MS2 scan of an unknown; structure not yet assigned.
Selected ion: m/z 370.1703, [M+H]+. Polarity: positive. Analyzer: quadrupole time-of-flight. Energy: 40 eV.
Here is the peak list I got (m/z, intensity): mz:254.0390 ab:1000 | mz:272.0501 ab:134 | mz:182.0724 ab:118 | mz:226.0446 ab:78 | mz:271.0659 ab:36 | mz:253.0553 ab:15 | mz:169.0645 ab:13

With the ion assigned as [M+H]+, the free molecule has mass 370.1703 - 1.0073 = 369.1630.
How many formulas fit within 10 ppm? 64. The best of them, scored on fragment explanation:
C16H24FN5O2S -1.2 ppm, 90%
C19H23N5OS +1.9 ppm, 90%
C14H18F3N9 -1.9 ppm, 85%
C17H25FN3O3P +3.4 ppm, 90%
Result: C19H23N5OS (+1.9 ppm, RDBE 11). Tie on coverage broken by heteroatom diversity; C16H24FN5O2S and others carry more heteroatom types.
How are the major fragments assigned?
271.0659 C13H11N4OS+, loss of C6H13N
254.0390 C13H8N3OS+, loss of C6H16N2
226.0446 C12H8N3S+, loss of C7H16N2O
Putative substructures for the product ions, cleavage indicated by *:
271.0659 *NC(=O)c1csc(-c2cnn(-c3ccccc3)c2)n1
254.0390 *C(=O)c1csc(-c2cnn(-c3ccccc3)c2)n1
226.0446 *c1csc(-c2cnn(-c3ccccc3)c2)n1
The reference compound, CCC(N)(CC)CNC(=O)c1csc(-c2cnn(-c3ccccc3)c2)n1, has the formula C19H23N5OS.
